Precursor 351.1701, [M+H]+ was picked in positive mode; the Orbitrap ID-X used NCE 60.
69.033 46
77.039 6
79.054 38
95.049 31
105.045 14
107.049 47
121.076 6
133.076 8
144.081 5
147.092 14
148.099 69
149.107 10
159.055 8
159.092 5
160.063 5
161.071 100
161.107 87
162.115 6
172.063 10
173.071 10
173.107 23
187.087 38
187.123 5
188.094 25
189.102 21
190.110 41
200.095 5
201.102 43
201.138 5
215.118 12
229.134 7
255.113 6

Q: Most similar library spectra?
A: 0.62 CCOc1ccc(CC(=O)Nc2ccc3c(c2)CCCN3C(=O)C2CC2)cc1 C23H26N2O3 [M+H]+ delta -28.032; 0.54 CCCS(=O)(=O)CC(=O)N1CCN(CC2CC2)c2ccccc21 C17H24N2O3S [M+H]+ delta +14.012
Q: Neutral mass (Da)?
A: 350.1630
Q: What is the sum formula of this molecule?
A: C21H22N2O3
Q: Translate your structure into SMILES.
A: O=C(COc1ccccc1)Nc1ccc2c(c1)N(C(=O)C1CC1)CCC2
